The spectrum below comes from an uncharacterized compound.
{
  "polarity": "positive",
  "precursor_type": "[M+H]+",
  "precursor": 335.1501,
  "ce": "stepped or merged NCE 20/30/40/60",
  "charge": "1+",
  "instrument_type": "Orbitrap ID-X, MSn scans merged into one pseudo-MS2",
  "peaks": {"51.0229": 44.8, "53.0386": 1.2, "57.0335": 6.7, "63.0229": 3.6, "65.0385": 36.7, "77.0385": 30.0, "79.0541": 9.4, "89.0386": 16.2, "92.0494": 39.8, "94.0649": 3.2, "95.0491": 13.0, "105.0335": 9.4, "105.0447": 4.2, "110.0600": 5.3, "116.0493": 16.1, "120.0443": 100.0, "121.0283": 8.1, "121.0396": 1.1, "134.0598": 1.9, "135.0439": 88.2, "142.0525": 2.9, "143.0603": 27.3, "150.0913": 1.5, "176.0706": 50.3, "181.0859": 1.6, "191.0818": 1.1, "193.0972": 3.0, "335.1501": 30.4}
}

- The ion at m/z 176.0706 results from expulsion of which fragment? C9H9N3
- Fingerprint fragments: 105.0335 = benzoyl, 77.0385 = phenyl
- Deduce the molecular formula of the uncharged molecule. C19H18N4O2
- What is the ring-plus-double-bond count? 13
- Proposed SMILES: CCC(=O)Nc1ccc(C(=O)NN=Cc2c[nH]c3ccccc23)cc1
